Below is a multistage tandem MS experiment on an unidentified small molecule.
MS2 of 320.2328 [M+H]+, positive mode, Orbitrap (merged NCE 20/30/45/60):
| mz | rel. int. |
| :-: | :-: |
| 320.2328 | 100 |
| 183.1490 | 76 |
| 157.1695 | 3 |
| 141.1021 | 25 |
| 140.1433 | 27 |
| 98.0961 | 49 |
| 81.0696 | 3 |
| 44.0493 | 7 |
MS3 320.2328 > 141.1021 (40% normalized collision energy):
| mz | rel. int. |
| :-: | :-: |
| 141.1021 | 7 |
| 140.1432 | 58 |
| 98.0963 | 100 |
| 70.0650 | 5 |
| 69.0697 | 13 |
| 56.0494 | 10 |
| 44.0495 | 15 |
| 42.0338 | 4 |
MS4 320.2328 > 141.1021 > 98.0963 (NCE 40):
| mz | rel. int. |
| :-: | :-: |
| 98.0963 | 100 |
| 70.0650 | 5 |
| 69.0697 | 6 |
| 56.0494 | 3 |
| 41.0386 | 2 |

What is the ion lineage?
C18H30N3O2+ -(C11H17NO)-> C7H13N2O+ -(CHNO)-> C6H12N+
Molecular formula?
C18H29N3O2
Putative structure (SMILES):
CC(C)N1CCC(CNC(=O)NCCOc2ccccc2)CC1
